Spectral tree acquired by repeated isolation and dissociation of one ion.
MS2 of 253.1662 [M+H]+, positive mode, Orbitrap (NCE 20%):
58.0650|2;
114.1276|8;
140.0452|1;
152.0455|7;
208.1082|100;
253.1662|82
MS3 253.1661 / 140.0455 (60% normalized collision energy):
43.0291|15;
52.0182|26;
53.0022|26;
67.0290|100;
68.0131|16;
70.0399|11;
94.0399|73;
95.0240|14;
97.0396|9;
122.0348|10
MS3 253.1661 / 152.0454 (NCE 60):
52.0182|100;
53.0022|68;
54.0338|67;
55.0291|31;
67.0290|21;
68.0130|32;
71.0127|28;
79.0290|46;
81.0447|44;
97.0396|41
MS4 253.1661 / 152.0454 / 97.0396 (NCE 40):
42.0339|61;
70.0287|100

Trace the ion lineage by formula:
C12H21N4O2+, minus C7H15N gives C5H6N3O2+
C12H21N4O2+, minus C6H15N gives C6H6N3O2+, minus C2HNO gives C4H5N2O+
1. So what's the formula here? C12H20N4O2
2. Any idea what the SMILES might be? CN(C)CC(C)(C)CNc1ncc(C(=O)O)cn1
